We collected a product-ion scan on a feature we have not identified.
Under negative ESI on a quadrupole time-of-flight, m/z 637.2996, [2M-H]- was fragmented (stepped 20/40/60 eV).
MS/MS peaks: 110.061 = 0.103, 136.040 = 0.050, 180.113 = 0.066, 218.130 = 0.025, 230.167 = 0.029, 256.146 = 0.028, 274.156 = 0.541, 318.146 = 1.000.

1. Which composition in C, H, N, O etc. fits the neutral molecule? C16H21N3O4
2. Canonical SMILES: CCCn1nc(C)c(C(=O)NCc2cc(C(=O)O)c(C)o2)c1C
3. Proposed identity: 5-{[(3,5-dimethyl-1-propyl-1H-pyrazol-4-yl)formamido]methyl}-2-methylfuran-3-carboxylic acid
